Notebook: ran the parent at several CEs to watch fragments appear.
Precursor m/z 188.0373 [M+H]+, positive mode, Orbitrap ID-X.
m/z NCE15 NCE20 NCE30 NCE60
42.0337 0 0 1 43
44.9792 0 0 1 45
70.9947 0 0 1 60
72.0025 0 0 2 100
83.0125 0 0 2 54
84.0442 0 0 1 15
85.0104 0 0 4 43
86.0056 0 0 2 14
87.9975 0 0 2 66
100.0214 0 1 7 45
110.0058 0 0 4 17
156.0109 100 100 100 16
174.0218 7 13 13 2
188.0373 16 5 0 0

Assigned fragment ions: 174.0218 C6H8NO3S+; 156.0109 C6H6NO2S+; 110.0058 C5H4NS+; 100.0214 C4H6NS+; 86.0056 C3H4NS+
Q: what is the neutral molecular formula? C7H9NO3S
Translate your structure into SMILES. COCc1nc(C)c(C(=O)O)s1
